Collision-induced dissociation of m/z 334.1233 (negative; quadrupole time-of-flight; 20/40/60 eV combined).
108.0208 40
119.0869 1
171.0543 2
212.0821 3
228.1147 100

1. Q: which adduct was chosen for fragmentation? [M-H]-
2. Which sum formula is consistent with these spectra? C16H21N3O3S
3. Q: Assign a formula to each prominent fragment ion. 228.1147 C13H14N3O-, 212.0821 C12H10N3O-, 108.0208 C4H2N3O-
4. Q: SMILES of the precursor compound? CC(C)c1ccc(C(=O)Nc2ccn(CCS(C)(=O)=O)n2)cc1
